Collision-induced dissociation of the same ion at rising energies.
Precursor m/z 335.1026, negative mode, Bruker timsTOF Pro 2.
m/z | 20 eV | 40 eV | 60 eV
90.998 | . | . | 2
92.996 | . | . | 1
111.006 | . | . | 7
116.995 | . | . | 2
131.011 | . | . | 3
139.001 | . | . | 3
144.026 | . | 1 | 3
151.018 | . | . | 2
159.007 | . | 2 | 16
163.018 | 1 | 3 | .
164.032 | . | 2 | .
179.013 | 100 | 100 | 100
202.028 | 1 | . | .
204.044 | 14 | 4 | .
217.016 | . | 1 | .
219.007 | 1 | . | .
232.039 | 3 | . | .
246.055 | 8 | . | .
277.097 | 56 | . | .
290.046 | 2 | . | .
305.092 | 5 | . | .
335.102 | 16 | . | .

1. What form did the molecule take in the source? [M-H]-
2. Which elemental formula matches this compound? C14H16F4N2O3
3. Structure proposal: N(C)(C)C(=O)C(C)NC(=O)COc1ccc(F)c(C(F)(F)F)c1
